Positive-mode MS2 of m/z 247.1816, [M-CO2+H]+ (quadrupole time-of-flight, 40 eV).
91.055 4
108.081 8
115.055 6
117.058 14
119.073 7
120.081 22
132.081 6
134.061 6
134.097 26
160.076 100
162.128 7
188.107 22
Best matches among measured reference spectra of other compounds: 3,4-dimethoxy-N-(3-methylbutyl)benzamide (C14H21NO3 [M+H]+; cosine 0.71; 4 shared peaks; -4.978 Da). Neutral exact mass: 290.1630. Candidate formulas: C9H22N8OS (+1.5 ppm), C16H22N2O3 (+3.8 ppm), C14H19FN6 (-4.7 ppm); 16 CHNOPSFCl formulas within 10 ppm. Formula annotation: C16H22N2O3. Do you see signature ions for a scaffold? 91.055 = benzyl/tropylium. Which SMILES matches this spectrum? CC(C)CC(NC(=O)CC1CNc2ccccc21)C(=O)O.
